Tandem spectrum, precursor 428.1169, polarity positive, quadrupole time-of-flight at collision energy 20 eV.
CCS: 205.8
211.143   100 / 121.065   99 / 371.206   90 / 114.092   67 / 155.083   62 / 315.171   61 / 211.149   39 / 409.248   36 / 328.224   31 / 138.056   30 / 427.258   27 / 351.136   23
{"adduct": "[M+H]+", "candidate_formulas": "C22H21NO6S (+1.6 ppm), C13H25Cl2F2N3O6 (+1.8 ppm), C12H22N5O10P (-1.9 ppm); 230 CHNOPSFCl formulas within 10 ppm", "formula": "C22H21NO6S", "groups": "amide; sulfone; methoxy; benzene ring", "smiles": "COc1cccc(CN(C(=O)c2cc3ccccc3oc2=O)C2CCS(=O)(=O)C2)c1"}
